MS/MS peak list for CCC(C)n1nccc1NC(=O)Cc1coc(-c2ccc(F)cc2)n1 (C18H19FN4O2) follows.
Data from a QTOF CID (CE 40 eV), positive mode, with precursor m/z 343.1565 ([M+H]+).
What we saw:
83.0129[94], 84.0557[1000] [C3H6N3+], 110.0352[272] [C4H4N3O+], 121.0452[405], 123.0246[89], 148.0559[178] [C9H7FN+], 176.0515[202] [C10H7FNO+], 204.0462[580] [C11H7FNO2+]
Collision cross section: 176.6
